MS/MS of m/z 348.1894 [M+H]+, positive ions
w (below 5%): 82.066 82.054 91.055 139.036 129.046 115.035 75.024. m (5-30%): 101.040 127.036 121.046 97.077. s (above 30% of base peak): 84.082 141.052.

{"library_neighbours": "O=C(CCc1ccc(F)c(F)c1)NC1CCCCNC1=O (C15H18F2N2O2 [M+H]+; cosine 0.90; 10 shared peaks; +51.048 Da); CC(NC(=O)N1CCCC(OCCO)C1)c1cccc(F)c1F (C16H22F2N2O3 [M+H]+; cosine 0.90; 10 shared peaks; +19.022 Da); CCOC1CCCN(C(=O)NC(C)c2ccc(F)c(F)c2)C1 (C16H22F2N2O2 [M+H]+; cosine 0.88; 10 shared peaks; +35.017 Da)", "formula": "C19H23F2N3O", "diagnostic_ions": "84.082 = tetrahydropyridinium (piperidine type)", "smiles": "CCc1nccn1C1CCCN(C(=O)CCc2cccc(F)c2F)C1", "instrument": "Bruker timsTOF Pro 2", "collision_energy": "60 eV", "ccs": "175.3"}
